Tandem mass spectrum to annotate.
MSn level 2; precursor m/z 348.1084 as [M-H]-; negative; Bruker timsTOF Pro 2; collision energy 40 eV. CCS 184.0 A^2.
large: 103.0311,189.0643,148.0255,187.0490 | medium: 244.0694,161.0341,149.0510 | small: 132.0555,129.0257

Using [M-H]-, the arithmetic 348.1084 + 1.0073 gives 349.1157 Da for M.
78 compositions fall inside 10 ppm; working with C16H14F3N5O (+1.8 ppm; RDBE 11).
Fragment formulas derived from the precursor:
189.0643 C8H8F3N2-, loss of C8H5N3O
187.0490 C8H6F3N2-, loss of C8H7N3O
161.0341 C6H4F3N2-, loss of C10H9N3O
149.0510 C8H6FN2-, loss of C8H7F2N3O
Fragmentation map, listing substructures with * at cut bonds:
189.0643 *C1CCc2nc(C(F)(F)F)cn2C1
187.0490 *C1CCc2nc(C(F)(F)F)cn2C1
Answer: C16H14F3N5O, N#Cc1ccc(C(=O)NCC2CCc3nc(C(F)(F)F)cn3C2)nc1
